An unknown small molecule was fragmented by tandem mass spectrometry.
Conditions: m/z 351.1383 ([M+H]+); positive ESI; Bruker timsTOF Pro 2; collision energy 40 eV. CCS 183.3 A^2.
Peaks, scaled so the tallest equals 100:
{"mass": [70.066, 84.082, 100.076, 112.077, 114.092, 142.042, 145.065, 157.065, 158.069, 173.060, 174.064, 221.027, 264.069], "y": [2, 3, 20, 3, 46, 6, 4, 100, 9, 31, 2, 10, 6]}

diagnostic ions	100.076 = methylene-morpholinium
formula	C17H22N2O4S
groups	methoxy, tertiary amine, sulfonamide, benzene ring, morpholine
smiles	COc1ccc2cc(S(=O)(=O)NCCN3CCOCC3)ccc2c1
